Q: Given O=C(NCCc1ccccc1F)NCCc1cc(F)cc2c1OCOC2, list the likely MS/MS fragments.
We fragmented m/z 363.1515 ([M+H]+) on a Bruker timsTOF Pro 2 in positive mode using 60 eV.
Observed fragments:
77.038; 22 <C6H5+> / 97.045; 5 <C6H6F+> / 102.047; 2 <C8H6+> / 103.054; 54 <C8H7+> / 121.045; 2 <C8H6F+> / 123.061; 100 <C8H8F+> / 151.056; 51 <C9H8FO+>
Ion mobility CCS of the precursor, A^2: 178.0
